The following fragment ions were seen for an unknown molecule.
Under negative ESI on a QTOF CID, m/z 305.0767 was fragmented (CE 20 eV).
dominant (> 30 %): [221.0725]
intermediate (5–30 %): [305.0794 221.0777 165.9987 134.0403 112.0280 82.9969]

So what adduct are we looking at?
[M-H]-
Molecular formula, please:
C15H15FN2O2S
Any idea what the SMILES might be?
CN(Cc1ccc(F)cc1)C(=O)CNC(=O)c1cccs1
Structure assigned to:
N-[(4-fluorophenyl)methyl]-N-methyl-2-[(thiophen-2-yl)formamido]acetamide
